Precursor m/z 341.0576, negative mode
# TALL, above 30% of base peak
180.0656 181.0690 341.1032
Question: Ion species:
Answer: [M+Cl]-
Question: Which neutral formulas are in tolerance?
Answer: C14H15ClN4O2 (-0.5 ppm), C11H18N2O6S (-1.2 ppm), C9H12F2N6O4 (-2.0 ppm), C8H16F2N2O8 (+2.4 ppm), C17H13F3O2 (+4.7 ppm); 33 CHNOPSFCl formulas within 5 ppm
Question: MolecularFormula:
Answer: C14H15ClN4O2
Question: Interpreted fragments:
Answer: 180.0656 C7H8N4O2-
Question: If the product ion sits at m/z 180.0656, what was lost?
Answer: C7H7Cl2
Question: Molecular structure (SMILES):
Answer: Cc1c(Cl)cccc1NC(=O)NCCn1ncccc1=O
Question: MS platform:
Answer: Orbitrap ID-X
Question: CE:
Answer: NCE 20
